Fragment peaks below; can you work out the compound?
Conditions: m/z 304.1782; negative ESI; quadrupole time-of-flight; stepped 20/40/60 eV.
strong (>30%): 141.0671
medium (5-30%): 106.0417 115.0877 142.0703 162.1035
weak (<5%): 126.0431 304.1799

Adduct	[M-H]-
Neutral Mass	305.1852
Precursor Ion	C15H22N5O2-
Fragments	162.1035 C9H12N3-; 141.0671 C6H9N2O2-; 106.0417 C5H4N3-
Formula	C15H23N5O2
Rdbe	7
Groups	amide; nitrile; urea
Smiles	CCNC(=O)C(C)NC(=O)Nc1cc(C#N)cn1C(C)(C)C
